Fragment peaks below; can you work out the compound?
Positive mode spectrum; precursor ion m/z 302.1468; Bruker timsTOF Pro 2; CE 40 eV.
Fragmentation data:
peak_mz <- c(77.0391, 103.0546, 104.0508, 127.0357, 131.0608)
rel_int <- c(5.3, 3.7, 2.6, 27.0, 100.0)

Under [M+H]+, neutral M equals 302.1468 - 1.0073 = 301.1395 Da.
Taking C17H17F2N3 from the 29 candidates at 10 ppm (+1.6 ppm error, RDBE 10).
With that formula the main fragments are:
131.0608 C8H7N2+, loss of C9H11F2N
127.0357 C7H5F2+, loss of C10H13N3
77.0391 C6H5+, loss of C11H13F2N3; phenyl
Result: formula C17H17F2N3, SMILES Fc1ccc(F)c(C(CC)NCc2ccc3cn[nH]c3c2)c1
